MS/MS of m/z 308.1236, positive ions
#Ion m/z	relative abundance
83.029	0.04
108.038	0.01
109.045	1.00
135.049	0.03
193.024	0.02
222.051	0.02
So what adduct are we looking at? [M+H]+
Candidate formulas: C15H18FN3OS (+2.8 ppm), C15H13N7O (-6.0 ppm), C12H16F3N3O3 (+6.3 ppm), C9H18ClF4N5 (-7.7 ppm), C12H14FN7O2 (-9.7 ppm); 37 CHNOPSFCl formulas within 10 ppm
Suggest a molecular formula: C15H18FN3OS
Which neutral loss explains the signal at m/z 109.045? C8H13N3OS
Informative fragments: 109.045 = fluorobenzyl
Functional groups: alcohol; benzene ring; piperidine; aryl fluoride
Connectivity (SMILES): CC1CCN(c2nnc(Cc3ccc(F)cc3)s2)CC1O
Instrument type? Bruker timsTOF Pro 2
CE: 60 eV
Collision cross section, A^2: 170.9
